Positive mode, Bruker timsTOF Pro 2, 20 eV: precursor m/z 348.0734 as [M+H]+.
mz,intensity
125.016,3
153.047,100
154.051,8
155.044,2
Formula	C14H13ClF3N3O2
Smiles	CC(C)(C(=O)NCc1nc(C(F)(F)F)no1)c1cccc(Cl)c1
